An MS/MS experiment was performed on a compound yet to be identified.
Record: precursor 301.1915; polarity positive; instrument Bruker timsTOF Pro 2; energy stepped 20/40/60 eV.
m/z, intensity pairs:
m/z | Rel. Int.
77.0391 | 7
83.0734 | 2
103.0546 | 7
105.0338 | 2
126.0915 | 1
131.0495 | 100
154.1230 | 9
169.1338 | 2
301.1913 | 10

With [M+H]+ as the ion type, we get M = 301.1915 - 1.0073 = 300.1842.
Candidates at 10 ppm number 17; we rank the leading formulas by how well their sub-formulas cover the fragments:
C18H24N2O2 +1.5 ppm, 100%
C13H25ClN6 +4.3 ppm, 85%
C11H21FN8O +6.6 ppm, 23%
C15H25FN2O3 -2.3 ppm, 16%
Taking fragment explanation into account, C18H24N2O2 ranks highest (+1.5 ppm; RDBE 8).
Taking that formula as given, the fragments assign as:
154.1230 C9H16NO+, loss of C9H9NO
131.0495 C9H7O+, loss of C9H18N2O
103.0546 C8H7+, loss of C10H18N2O2
77.0391 C6H5+, loss of C12H20N2O2; phenyl
Product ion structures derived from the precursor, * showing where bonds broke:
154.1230 *C1CCN(C2CCOC2)CC1
131.0495 *Cc1cc2ccccc2o1
The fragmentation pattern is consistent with c1ccc2oc(CNC3CCN(C4CCOC4)CC3)cc2c1, formula C18H24N2O2.
